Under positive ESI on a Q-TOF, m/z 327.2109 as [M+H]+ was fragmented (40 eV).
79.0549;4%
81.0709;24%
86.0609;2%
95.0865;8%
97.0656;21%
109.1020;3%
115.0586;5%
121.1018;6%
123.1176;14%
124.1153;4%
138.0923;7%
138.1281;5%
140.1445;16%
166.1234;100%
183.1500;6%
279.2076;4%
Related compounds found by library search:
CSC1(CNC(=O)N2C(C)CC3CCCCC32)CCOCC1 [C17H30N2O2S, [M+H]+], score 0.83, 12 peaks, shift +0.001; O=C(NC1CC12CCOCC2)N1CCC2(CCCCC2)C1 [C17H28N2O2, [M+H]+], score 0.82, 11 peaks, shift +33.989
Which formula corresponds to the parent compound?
C17H30N2O2S
Lost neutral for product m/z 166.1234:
C7H15NOS
Top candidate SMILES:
S(C)C1(CNC(=O)N2CCC3(CCCC3)CC2)CCOCC1
Proposed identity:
N-{[4-(methylsulfanyl)oxan-4-yl]methyl}-8-azaspiro[4.5]decane-8-carboxamide
